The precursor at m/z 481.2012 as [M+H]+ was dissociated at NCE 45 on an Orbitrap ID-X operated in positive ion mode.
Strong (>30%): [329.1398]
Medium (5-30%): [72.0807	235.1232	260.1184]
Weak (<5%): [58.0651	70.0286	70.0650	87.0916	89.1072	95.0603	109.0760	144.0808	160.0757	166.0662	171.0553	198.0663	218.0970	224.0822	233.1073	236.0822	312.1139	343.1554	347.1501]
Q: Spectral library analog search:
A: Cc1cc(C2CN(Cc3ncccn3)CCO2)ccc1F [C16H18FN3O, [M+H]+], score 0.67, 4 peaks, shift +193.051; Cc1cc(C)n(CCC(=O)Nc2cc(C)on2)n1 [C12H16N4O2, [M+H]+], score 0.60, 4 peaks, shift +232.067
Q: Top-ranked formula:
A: C24H28N6O3S
Q: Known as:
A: Sulfatinib
Q: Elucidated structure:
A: CN(C)CCNS(=O)(=O)Cc1cccc(Nc2nccc(Oc3ccc4[nH]c(C)cc4c3)n2)c1
